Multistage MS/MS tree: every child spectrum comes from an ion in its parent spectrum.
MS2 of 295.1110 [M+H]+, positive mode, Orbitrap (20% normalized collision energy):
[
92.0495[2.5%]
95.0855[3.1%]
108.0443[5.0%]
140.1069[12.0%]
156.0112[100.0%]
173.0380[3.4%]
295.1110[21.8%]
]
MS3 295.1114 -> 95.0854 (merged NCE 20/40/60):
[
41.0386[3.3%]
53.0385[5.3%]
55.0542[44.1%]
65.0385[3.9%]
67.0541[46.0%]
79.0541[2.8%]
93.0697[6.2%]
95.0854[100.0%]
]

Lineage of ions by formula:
C14H19N2O3S+ -(C7H8N2O3S)-> C7H11+
formula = C14H18N2O3S
smiles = O=C(NS(=O)(=O)Cc1cccnc1)C1CCC2CC2C1
